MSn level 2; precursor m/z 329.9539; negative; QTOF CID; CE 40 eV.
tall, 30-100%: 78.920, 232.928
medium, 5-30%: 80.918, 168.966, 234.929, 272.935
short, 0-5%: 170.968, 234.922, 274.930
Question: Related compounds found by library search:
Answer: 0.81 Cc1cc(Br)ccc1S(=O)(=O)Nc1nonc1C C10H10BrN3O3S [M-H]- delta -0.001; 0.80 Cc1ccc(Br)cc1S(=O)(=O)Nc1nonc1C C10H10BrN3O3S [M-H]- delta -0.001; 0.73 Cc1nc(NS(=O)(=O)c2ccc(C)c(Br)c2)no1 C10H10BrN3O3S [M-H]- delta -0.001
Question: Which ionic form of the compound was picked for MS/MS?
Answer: [M-H]-
Question: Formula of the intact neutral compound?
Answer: C10H10BrN3O3S
Question: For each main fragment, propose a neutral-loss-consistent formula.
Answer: 232.928 C7H6BrO2S-; 168.966 C7H6Br-; 78.920 Br-
Question: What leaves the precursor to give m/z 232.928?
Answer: C3H3N3O
Question: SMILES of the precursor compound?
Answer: Cc1nc(NS(=O)(=O)c2cc(Br)ccc2C)no1
Question: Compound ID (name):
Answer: 5-bromo-2-methyl-N-(5-methyl-1,2,4-oxadiazol-3-yl)benzene-1-sulfonamide
